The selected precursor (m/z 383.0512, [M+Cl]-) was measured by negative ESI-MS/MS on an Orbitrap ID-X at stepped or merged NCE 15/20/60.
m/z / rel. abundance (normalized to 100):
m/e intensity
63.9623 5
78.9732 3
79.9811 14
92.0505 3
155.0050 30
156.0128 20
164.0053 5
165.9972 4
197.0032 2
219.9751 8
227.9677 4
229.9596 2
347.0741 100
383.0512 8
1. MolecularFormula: C13H20N2O5S2
2. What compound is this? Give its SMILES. COC1CC(NS(=O)(=O)c2cccc(S(N)(=O)=O)c2)C1(C)C
